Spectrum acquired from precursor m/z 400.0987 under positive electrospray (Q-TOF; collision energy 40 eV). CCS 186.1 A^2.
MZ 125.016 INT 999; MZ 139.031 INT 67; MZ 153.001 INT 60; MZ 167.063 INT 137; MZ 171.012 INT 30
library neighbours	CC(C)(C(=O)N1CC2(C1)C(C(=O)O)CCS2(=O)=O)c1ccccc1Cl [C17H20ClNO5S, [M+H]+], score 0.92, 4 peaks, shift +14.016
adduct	[M+H]+
formula	C18H22ClNO5S
precursor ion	C18H23ClNO5S+
smiles	CC(C)(Cc1cccc(Cl)c1)C(=O)N1CC2(C1)C(C(=O)O)CCS2(=O)=O
